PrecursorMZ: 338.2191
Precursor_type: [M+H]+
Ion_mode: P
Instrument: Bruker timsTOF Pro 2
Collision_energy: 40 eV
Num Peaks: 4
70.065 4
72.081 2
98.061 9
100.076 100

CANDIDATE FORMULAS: C16H27N5O3 (+1.3 ppm), C11H28ClN9O (+3.8 ppm), C11H25F2N9O (-9.5 ppm); 16 CHNOPSFCl formulas within 10 ppm
FORMULA: C16H27N5O3
PRECURSOR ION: C16H28N5O3+
FRAGMENTS: 100.076 C5H10NO+, 98.061 C5H8NO+, 70.065 C4H8N+
SMILES: CC(C)c1nc(CN2CCN(C(=O)CN3CCOCC3)CC2)no1
